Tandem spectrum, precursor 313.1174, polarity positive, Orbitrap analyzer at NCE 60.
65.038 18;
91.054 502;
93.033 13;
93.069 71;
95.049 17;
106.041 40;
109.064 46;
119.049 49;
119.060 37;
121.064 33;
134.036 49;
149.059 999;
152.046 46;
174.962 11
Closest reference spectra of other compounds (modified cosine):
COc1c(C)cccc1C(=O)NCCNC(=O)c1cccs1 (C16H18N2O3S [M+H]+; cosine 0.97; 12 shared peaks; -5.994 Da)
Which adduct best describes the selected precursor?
[M+H]+
Which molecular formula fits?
C17H16N2O4
Looking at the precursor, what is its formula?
C17H17N2O4+
Structure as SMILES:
COc1c(C)cccc1C(=O)Nc1ccc2c(c1)NC(=O)CO2
